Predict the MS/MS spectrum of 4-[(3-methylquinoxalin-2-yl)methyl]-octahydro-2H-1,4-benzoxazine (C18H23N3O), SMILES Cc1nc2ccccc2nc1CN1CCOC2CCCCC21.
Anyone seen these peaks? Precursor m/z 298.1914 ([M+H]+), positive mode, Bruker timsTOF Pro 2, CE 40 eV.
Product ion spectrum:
{"Mz": [108.056,109.040,110.097,130.066,142.053,152.082,154.123,156.069,157.077,171.092,200.118,298.192], "rel": [7,6,10,5,5,6,34,12,100,13,14,6], "label": ["","","C7H12N+","","C9H6N2+","","C9H16NO+","C10H8N2+","C10H9N2+","C11H11N2+","C12H14N3+","C18H24N3O+"]}
